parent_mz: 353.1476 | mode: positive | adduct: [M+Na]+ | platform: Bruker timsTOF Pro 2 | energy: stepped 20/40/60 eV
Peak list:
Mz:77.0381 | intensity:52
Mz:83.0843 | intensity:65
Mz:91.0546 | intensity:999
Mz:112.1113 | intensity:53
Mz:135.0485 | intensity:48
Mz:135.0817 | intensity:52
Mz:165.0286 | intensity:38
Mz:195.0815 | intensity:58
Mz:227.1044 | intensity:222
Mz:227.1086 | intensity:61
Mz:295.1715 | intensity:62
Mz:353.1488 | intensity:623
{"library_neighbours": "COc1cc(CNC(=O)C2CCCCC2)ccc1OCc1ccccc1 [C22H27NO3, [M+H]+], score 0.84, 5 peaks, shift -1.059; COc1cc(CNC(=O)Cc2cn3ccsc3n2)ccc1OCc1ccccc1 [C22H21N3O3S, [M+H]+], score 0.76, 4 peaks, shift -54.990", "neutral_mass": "330.1580", "formula": "C18H22N2O4", "smiles": "C(=O)(OC1CC(OCC)C12CCC2)c1cnc2onc(CC)c2c1"}
